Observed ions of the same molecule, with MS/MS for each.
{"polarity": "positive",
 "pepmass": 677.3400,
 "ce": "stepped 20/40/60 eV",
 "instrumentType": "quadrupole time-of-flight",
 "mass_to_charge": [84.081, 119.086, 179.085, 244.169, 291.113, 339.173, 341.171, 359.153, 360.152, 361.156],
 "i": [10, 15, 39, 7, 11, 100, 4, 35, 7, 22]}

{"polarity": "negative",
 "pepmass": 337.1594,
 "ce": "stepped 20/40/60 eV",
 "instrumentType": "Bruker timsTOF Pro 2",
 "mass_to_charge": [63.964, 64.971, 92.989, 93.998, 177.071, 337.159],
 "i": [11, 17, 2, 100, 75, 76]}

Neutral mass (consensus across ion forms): 338.1664 from 677.3400 as [2M+H]+; 338.1667 from 337.1594 as [M-H]-
- What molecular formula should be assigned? C17H26N2O3S
- MS2 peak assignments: from the [M-H]- precursor, 177.071 C6H13N2O2S-, 93.998 CH4NO2S-, 64.971 HO2S-, 63.964 O2S-
- Putative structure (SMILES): CNS(=O)(=O)C1CCCN(C(=O)CCc2ccc(C)cc2C)C1
